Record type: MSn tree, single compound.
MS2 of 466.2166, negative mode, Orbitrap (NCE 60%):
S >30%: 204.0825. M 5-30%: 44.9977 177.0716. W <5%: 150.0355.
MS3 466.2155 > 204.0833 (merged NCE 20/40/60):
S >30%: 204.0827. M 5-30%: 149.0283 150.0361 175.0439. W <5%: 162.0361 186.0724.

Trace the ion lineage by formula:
C23H30F2N3O5- -(C11H19FN2O4)-> C12H11FNO-
{"adduct": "[M+HCOO]-", "formula": "C22H29F2N3O3", "smiles": "C1(C(=O)NC2CC(=O)N(CCN3CCOCC3)C2)(c2ccc(F)cc2F)CCCC1"}
